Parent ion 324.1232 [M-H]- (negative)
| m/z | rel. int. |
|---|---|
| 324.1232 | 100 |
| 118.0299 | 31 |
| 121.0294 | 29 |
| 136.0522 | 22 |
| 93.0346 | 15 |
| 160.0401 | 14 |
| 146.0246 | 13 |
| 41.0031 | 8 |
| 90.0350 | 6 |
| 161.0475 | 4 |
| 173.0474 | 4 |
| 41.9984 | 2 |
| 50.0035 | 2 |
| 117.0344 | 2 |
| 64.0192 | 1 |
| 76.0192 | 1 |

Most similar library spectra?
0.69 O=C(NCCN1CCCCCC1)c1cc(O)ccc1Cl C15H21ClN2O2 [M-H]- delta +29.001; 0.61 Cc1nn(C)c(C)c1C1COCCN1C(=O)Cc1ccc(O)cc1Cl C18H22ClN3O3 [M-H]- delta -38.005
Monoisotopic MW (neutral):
325.1314
What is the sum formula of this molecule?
C19H19NO4
Give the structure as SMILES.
COc1ccc(CCNc2cc(=O)oc3ccccc23)cc1OC
Chemical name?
4-{[2-(3,4-dimethoxyphenyl)ethyl]amino}-2H-chromen-2-one
Instrument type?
Orbitrap ID-X, MSn scans merged into one pseudo-MS2
Collision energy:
NCE 20/40/45/60 merged
